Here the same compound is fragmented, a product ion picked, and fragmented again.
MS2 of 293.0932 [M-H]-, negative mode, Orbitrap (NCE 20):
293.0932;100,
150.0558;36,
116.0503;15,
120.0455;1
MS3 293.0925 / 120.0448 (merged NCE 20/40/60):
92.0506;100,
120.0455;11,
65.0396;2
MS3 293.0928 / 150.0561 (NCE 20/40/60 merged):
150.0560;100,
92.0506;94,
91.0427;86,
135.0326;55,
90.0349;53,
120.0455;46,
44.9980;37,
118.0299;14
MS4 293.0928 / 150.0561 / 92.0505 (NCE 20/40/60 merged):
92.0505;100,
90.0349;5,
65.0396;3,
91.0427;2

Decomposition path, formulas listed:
C17H13N2O3-, minus C10H7NO2 gives C7H6NO-
C17H13N2O3-, minus C9H5NO gives C8H8NO2-, minus C2H2O2 gives C6H6N-
- Anyone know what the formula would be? C17H14N2O3
- SMILES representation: COC(=O)c1ccccc1NC(=O)c1c[nH]c2ccccc12
- Title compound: Cephalandole B
